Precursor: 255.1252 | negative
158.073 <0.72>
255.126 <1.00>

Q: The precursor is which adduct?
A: [M-H]-
Q: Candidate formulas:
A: C14H16N4O (+0.3 ppm), C10H21FO6 (+1.0 ppm), C14H24S2 (+2.1 ppm); 5 CHNOPSFCl formulas within 5 ppm
Q: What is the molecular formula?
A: C14H16N4O
Q: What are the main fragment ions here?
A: 158.073 C9H8N3-
Q: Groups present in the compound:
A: lactam, benzene ring, pyrimidine
Q: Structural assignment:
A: Cc1ccc2ncnc(NC3CC(=O)N(C)C3)c2c1
Q: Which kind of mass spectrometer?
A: Orbitrap ID-X
Q: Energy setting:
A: NCE 20%
